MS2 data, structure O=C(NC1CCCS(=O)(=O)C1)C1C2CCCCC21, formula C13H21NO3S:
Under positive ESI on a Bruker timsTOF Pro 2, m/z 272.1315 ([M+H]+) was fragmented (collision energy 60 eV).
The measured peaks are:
77.0388: 100, 79.0549: 79, 81.0337: 45, 81.0703: 22,
91.0545: 16, 93.0703: 24, 95.0855: 97, 123.0816: 12
